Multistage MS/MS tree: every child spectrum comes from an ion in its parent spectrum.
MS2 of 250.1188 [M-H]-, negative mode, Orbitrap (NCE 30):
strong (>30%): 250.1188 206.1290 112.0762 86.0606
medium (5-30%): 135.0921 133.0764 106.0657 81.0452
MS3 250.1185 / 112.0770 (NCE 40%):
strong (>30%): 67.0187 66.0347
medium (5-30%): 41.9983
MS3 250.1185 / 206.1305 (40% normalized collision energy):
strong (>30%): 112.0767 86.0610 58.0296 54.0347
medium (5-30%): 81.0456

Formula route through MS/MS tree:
C12H16N3O3-, minus C6H6N2O2 gives C6H10NO-
C12H16N3O3-, minus CO2 gives C11H16N3O-
1. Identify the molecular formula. C12H17N3O3
2. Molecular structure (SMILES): C(C)N1C(=O)CCC(C(=O)O)C1c1cnn(C)c1
